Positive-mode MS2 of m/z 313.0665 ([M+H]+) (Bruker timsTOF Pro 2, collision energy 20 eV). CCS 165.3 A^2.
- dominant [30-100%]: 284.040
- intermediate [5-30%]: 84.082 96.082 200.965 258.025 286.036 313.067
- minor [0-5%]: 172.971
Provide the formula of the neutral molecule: C12H17BrN4O
Proposed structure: Cn1ncc(Br)c1CC(=O)NC1CC2(C1)CC2N
